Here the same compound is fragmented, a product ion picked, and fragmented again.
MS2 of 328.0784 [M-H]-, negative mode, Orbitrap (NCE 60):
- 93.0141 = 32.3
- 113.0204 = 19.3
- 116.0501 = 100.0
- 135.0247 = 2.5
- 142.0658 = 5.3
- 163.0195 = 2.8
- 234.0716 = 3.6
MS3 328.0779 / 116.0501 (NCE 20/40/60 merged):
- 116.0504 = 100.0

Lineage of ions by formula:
C18H12F2NO3-, minus C10H6F2O3 gives C8H6N-
formula: C18H13F2NO3
smiles: c1cccc2[nH]cc(C(CC(=O)c3ccc(F)cc3F)C(=O)O)c12
name: Mitochonic acid 5
